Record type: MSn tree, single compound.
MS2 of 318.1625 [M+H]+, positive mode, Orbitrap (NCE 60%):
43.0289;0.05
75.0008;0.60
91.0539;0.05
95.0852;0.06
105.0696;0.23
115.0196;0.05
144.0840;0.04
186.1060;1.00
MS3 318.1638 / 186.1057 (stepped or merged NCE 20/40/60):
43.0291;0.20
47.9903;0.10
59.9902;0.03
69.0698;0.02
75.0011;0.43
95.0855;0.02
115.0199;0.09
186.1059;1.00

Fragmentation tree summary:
C17H24N3OS+, minus C9H8O gives C8H16N3S+
So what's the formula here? C17H23N3OS
Give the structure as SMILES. CCCCCCc1nnc(NC(=O)CCc2ccccc2)s1
Identify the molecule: N-(5-hexyl-1,3,4-thiadiazol-2-yl)-3-phenylpropanamide
